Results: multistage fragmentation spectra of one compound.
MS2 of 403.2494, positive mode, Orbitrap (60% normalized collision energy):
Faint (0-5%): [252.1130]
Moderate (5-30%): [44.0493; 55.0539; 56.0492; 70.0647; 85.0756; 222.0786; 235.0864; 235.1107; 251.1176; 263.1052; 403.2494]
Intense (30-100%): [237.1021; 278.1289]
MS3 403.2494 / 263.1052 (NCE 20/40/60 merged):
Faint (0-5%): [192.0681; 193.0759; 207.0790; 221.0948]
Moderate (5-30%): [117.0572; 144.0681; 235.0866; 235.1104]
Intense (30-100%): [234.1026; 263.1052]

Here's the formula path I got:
C25H31N4O+, minus C9H18N gives C16H13N3O+
Which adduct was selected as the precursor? [M+H]+. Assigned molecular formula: C25H30N4O. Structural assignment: COc1ccc(-c2nc(N3CCN(C4CCCCC4)CC3)c3ccccc3n2)cc1.
